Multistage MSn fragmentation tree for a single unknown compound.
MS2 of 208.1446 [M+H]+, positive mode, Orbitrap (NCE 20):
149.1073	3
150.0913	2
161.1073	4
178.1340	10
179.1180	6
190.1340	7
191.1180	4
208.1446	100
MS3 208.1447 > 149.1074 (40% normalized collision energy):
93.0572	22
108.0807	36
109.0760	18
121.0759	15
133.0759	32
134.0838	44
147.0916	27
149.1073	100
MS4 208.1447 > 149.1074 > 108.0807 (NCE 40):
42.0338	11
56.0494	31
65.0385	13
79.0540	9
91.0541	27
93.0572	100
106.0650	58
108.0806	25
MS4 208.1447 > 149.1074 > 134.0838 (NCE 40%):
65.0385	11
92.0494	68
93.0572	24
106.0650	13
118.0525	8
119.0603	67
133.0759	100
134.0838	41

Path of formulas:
C11H18N3O+ -(C2H5NO)-> C9H13N2+ -(C2H3N)-> C7H10N+
C11H18N3O+ -(C2H5NO)-> C9H13N2+ -(CH3)-> C8H10N2+
formula: C11H17N3O
smiles: Cn1cnc2c1CCNC21CCOCC1
